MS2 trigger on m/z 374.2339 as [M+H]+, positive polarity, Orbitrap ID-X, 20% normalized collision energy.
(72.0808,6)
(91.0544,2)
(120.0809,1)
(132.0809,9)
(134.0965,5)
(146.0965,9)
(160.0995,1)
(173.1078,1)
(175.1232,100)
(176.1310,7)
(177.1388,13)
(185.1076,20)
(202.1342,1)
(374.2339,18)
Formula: C23H27N5
Fragments: 185.1076 C12H13N2+, 177.1388 C11H17N2+, 175.1232 C11H15N2+, 146.0965 C10H12N+, 132.0809 C9H10N+
Groups: tertiary amine, benzene ring, piperazine, pyrazole
Smiles: Cc1nn(-c2ccccc2)c(C)c1C=NN1CCN(Cc2ccccc2)CC1
Name: SANT-1
